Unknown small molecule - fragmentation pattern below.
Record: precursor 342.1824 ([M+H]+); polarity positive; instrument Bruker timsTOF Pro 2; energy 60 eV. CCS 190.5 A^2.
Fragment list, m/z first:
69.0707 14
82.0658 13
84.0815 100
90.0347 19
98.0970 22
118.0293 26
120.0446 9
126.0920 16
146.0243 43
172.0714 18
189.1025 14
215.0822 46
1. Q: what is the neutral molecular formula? C19H23N3O3
2. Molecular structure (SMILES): Cc1nc(-c2cccc(NC(=O)C3CCCCN(C)C3=O)c2)oc1C
3. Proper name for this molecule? N-[3-(4,5-dimethyl-1,3-oxazol-2-yl)phenyl]-1-methyl-2-oxoazepane-3-carboxamide
